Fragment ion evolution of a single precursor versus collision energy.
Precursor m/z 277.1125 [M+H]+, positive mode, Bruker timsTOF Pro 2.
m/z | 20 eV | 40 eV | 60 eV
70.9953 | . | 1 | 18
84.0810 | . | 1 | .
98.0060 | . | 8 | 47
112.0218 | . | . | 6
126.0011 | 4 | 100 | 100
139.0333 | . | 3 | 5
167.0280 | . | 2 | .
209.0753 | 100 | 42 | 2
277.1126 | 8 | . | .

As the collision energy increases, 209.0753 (C10H13N2OS+) gives way to 126.0011 (C5H4NOS+) as the dominant ion.
Top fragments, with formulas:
209.0753 C10H13N2OS+; 126.0011 C5H4NOS+; 98.0060 C4H4NS+
Neutral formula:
C13H16N4OS
Inferred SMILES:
Cc1ncsc1C(=O)N1CCCC1Cn1cccn1
